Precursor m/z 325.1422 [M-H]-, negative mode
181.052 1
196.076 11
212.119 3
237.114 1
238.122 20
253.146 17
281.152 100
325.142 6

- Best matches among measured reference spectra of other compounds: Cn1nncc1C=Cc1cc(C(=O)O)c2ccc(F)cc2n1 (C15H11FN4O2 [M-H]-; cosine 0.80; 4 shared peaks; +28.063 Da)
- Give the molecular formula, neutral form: C16H18N6O2
- What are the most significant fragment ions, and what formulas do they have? 281.152 C15H17N6-; 212.119 C13H14N3-
- SMILES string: CCC(C)n1ncc2c(C(=O)O)cc(C=Cc3cn(C)nn3)nc21
- MS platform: Bruker timsTOF Pro 2
- CE: 20 eV
- CCS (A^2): 268.3
